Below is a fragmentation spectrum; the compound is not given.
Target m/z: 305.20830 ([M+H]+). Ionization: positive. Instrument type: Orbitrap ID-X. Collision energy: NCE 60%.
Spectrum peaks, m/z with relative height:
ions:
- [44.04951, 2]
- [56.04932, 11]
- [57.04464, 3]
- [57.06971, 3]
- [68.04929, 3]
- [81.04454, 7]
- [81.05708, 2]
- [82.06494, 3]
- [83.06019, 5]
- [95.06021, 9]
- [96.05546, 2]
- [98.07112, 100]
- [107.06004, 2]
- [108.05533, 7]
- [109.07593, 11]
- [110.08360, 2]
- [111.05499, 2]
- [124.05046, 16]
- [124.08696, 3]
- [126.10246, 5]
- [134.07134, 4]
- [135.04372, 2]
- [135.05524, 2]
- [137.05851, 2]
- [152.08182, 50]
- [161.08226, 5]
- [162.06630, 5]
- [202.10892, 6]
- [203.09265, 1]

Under [M+H]+, neutral M equals 305.20830 - 1.0073 = 304.2010 Da.
Entry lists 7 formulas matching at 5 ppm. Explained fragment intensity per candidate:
C15H24N6O -0.4 ppm, 99%
C15H32N2S2 +1.1 ppm, 13%
C12H25FN6O2 -4.2 ppm, 64%
The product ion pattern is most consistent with C15H24N6O (mass error -0.4 ppm, RDBE 7).
Taking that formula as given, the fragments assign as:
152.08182 C7H10N3O+, loss of C8H15N3
124.05046 C5H6N3O+, loss of C10H19N3
109.07593 C6H9N2+, loss of C9H16N4O
98.07112 C4H8N3+, loss of C11H17N3O
95.06021 C5H7N2+, loss of C10H18N4O
Parts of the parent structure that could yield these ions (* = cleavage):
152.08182 *C(=O)Nc1c(C)nn(C)c1C
124.05046 *C(=O)Nc1cc(C)n(*)n1
109.07593 *c1c(C)nn(C)c1C
98.07112 *Nc1cc(C)n(*)n1
What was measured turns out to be c1(C)cc(NC(=O)Nc2c(C)nn(C)c2C)nn1C(C)CC, i.e. C15H24N6O.
